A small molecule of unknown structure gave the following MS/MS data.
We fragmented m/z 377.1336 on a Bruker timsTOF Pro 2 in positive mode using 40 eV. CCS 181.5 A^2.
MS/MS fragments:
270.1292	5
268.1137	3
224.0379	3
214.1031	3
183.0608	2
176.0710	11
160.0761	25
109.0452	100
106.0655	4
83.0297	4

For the [M+H]+ case the neutral comes to 377.1336 - 1.0073 = 376.1263 Da.
Taking C19H21FN2O3S from the 130 candidates at 10 ppm (+1.7 ppm error, RDBE 10).
Interpreting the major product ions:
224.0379 C10H10NO3S+, loss of C9H12FN
160.0761 C10H10NO+, loss of C9H12FNO2S
109.0452 C7H6F+, loss of C12H16N2O3S; fluorobenzyl
106.0655 C7H8N+, loss of C12H14FNO3S
Rough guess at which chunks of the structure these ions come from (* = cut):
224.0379 *S(=O)(=O)c1ccc(N2CCCC2=O)cc1
160.0761 *c1ccc(N2CCCC2=O)cc1
109.0452 *Cc1cccc(F)c1
Pretty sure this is CCN(Cc1cccc(F)c1)S(=O)(=O)c1ccc(N2CCCC2=O)cc1 - formula checks out as C19H21FN2O3S.
